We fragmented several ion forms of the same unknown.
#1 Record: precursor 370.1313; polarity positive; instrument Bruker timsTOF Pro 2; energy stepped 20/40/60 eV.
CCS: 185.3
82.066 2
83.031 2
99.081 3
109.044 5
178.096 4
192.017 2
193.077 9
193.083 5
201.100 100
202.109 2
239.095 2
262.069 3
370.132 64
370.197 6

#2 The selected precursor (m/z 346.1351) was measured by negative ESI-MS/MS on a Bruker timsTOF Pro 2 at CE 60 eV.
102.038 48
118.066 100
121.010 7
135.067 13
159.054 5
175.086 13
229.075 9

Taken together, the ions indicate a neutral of 347.1421 from 370.1313 as [M+Na]+; 347.1424 from 346.1351 as [M-H]-.
- What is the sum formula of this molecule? C16H21N5O2S
- Interpreted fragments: from the [M-H]- precursor, 175.086 C10H11N2O-, 118.066 C8H8N-
- Top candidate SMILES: CNC(=O)c1ccc(CN(C)C(=O)Nc2nnc(C(C)C)s2)cc1
